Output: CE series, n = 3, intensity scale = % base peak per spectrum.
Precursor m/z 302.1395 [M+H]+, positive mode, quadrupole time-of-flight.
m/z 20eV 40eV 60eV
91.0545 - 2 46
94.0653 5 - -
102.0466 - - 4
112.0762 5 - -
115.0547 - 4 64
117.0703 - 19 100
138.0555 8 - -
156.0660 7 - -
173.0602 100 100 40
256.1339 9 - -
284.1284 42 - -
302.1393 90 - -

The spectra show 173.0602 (C11H9O2+) as the strongest signal at low energy, with 117.0703 (C9H9+) taking its place at high energy.
- What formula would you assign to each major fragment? 284.1284 C17H18NO3+, 173.0602 C11H9O2+, 117.0703 C9H9+, 115.0547 C9H7+
- From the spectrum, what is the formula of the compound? C17H19NO4
- SMILES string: Cc1cc2cc(C(=O)N3CCCC(C(=O)O)C3)oc2cc1C
